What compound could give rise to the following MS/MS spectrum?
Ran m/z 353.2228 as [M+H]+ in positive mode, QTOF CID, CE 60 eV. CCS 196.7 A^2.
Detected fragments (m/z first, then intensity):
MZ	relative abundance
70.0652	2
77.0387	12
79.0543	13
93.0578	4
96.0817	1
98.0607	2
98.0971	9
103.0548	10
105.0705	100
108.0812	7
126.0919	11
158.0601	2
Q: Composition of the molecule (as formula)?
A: C22H28N2O2
Q: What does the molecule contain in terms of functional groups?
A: amide, tertiary amine, benzene ring, piperidine
Q: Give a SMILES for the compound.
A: Cc1cccc(COc2ccc(CNC(=O)C3CCN(C)CC3)cc2)c1
